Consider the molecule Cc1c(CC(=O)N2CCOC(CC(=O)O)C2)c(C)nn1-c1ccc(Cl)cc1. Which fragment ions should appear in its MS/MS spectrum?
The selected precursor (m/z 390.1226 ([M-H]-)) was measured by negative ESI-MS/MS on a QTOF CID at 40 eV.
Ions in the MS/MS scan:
(144.067 100%) [C6H10NO3-]
(163.021 3%)
(176.027 52%) [C10H7ClN-]
(178.043 4%)
(204.023 6%)
(219.069 21%) [C12H12ClN2-]
(245.048 23%) [C13H10ClN2O-]
